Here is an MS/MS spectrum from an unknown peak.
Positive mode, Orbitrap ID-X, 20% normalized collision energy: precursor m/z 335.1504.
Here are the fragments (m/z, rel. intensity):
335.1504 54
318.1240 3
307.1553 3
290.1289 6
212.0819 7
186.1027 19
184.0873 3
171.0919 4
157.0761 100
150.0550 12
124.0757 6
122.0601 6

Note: [M+H-H2O]+ assumed; M = 335.1504 + 17.0033 = 352.1537 Da.
Neutral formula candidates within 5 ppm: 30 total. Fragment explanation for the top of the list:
C19H20N4O3 +0.4 ppm, 100%
C16H21FN4O4 -2.8 ppm, 93%
C14H21ClN8O +2.8 ppm, 81%
C13H21N8O2P +3.3 ppm, 91%
C12H17FN10O2 +4.8 ppm, 86%
best_formula=C19H20N4O3 ppm_error=+0.4 rdbe=12
Product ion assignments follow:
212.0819 C12H10N3O+, loss of C7H9NO
186.1027 C11H12N3+, loss of C8H7NO2
157.0761 C10H9N2+, loss of C9H10N2O2
150.0550 C8H8NO2+, loss of C11H11N3
124.0757 C7H10NO+, loss of C12H9N3O
Possible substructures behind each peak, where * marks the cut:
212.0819 *C(=O)NCC(*)c1ccc(-n2cccn2)cc1
186.1027 *NCC(*)c1ccc(-n2cccn2)cc1
157.0761 *C(*)c1ccc(-n2cccn2)cc1
150.0550 *C(=O)c1noc2c1CCCC2
ID: O=C(NCC(O)c1ccc(-n2cccn2)cc1)c1noc2c1CCCC2  FORMULA: C19H20N4O3
